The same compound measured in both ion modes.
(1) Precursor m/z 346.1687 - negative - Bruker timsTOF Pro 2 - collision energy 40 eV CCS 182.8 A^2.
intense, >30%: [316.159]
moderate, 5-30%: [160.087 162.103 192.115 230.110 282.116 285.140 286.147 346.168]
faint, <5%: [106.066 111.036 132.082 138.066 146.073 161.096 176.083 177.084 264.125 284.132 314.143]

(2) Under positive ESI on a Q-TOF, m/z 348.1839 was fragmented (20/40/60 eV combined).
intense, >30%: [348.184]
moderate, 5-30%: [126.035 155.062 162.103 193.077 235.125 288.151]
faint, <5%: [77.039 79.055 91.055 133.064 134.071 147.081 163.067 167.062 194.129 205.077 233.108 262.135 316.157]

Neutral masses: 347.1760 from 346.1687 as [M-H]-, 347.1766 from 348.1839 as [M+H]+.
Candidate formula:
C17H22FN5O2
Assign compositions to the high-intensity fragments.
from the [M+H]+ precursor, 235.125 C13H16FN2O+, 193.077 C10H10FN2O+, 162.103 C9H12N3+, 155.062 C7H8FN2O+, 126.035 C6H5FNO+
What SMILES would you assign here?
COCc1n[nH]c(C2CN(c3cc(CO)c(F)cn3)CC2C2CC2)n1
